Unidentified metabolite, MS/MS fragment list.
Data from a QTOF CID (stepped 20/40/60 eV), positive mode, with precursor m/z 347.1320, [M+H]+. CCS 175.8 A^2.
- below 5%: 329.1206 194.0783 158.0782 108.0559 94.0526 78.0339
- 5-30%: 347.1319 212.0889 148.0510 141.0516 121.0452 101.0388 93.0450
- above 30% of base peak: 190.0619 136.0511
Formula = C17H16F2N4O2
Smiles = C(Cc1c(F)cccc1F)NC(=O)CCn1nc2ccccn2c1=O
